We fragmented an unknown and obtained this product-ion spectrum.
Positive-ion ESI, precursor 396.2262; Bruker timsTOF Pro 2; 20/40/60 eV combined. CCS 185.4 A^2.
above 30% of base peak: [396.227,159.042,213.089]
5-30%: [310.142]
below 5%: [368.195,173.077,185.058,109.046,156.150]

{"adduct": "[M+H]+", "formula": "C21H28F3N3O", "smiles": "O=C(N1CCC(N2CCNCC2)C1)C1(c2cccc(C(F)(F)F)c2)CCCC1", "name": "1-(1-{1-[3-(trifluoromethyl)phenyl]cyclopentanecarbonyl}pyrrolidin-3-yl)piperazine"}
